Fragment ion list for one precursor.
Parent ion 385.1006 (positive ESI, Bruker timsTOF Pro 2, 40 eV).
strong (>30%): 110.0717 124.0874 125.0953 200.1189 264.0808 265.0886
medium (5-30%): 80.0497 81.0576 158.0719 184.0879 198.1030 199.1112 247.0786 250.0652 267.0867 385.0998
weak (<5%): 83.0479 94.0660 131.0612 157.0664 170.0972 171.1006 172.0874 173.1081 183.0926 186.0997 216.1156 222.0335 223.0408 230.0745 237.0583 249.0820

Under [M+H]+, neutral M equals 385.1006 - 1.0073 = 384.0933 Da.
Taking C15H20N4O4S2 from the 180 candidates at 10 ppm (+1.9 ppm error, RDBE 8).
Consistent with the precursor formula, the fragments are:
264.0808 C12H14N3O2S+, loss of C3H7NO2S
250.0652 C11H12N3O2S+, loss of C4H9NO2S
124.0874 C6H10N3+, loss of C9H11NO4S2
110.0717 C5H8N3+, loss of C10H13NO4S2
80.0497 C5H6N+, loss of C10H15N3O4S2
Substructure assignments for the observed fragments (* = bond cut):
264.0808 *c1ccc(S(=O)(=O)Nc2cc(C(C)C)n[nH]2)cc1
124.0874 *Nc1cc(C(C)C)n[nH]1
Spectrum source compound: CC(C)c1cc(NS(=O)(=O)c2ccc(S(=O)(=O)NC3CC3)cc2)[nH]n1, C15H20N4O4S2.
